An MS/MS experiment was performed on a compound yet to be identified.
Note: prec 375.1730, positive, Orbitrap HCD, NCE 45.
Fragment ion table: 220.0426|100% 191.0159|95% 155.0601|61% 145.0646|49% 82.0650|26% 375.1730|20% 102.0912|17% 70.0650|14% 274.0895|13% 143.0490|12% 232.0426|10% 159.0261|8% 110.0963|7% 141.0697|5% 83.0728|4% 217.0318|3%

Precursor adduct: [M+H]+
So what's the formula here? C20H26N2O3S
SMILES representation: COC1CCN(C2CCN(S(=O)(=O)c3cccc4ccccc34)CC2)C1
